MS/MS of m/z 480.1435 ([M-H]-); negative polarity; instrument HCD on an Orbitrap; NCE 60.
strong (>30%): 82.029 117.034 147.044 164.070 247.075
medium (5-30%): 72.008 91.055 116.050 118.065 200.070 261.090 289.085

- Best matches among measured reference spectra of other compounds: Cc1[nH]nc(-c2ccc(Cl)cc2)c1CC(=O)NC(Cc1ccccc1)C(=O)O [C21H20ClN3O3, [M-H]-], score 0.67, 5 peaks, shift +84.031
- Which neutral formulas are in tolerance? C29H23NO6 (-3.7 ppm), C24H23N3O8 (+4.7 ppm), C13H27Cl2F2N9O4 (-4.9 ppm); 150 CHNOPSFCl formulas within 5 ppm
- Proposed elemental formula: C29H23NO6
- What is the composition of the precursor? C29H22NO6-
- Interpreted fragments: 289.085 C19H13O3-, 261.090 C18H13O2-, 247.075 C17H11O2-, 164.070 C9H10NO2-, 147.044 C9H7O2-, 118.065 C8H8N-, 82.029 C4H4NO-, 72.008 C2H2NO2-
- IHD? 19
- How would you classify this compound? Organic acids and derivatives > Carboxylic acids and derivatives
- Predicted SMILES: Cc1c(CC(=O)NC(Cc2ccccc2)C(=O)O)c(=O)oc2cc3occ(-c4ccccc4)c3cc12
- Which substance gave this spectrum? EiM07-29223
